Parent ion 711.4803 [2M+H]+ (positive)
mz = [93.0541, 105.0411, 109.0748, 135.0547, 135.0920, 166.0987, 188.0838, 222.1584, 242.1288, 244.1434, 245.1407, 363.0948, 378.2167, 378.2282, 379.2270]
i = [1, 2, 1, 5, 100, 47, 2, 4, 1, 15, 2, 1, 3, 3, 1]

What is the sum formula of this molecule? C20H29N5O
What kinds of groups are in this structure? amide; pyrazole
Identify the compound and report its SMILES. CN(C(=O)c1cc(C2CC2)n(C(C)(C)C)n1)C1CCCc2c1cnn2C
Which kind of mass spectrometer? Bruker timsTOF Pro 2
Which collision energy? 60 eV
Collision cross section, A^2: 277.0
